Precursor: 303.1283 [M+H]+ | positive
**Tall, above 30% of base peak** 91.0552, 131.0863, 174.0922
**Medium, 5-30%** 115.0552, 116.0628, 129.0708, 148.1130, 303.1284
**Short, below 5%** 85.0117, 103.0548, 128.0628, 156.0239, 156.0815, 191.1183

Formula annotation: C15H18N4OS
Indicative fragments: 91.0552 = benzyl/tropylium
Rings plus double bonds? 9
What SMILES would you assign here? CC(NC(=O)N1Cc2ccccc2CC1C)c1csnn1
Instrument: Bruker timsTOF Pro 2
Collision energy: stepped 20/40/60 eV
CCS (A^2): 170.8
